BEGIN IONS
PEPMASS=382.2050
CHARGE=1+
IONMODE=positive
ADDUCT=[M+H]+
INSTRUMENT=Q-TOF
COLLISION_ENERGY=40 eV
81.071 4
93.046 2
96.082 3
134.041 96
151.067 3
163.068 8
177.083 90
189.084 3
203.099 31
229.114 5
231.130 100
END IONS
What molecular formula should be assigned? C21H24FN5O. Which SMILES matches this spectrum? CC(=O)N(Cc1cncnc1)C1CCCN(Cc2ccc(F)cc2C#N)CC1.
